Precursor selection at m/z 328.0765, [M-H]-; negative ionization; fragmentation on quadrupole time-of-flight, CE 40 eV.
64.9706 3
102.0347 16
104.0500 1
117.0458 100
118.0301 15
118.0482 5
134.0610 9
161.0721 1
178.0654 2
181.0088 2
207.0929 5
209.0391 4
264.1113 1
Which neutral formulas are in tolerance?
C16H15N3O3S (+1.1 ppm), C11H16ClN7OS (+3.7 ppm), C9H17F5NO4P (+6.8 ppm), C18H13F2NO3 (-7.8 ppm); 70 CHNOPSFCl formulas within 10 ppm
Give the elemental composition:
C16H15N3O3S
Precursor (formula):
C16H14N3O3S-
Functional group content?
amide, nitrile, sulfonamide, benzene ring
Structure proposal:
CNC(=O)c1cccc(CNS(=O)(=O)c2ccc(C#N)cc2)c1
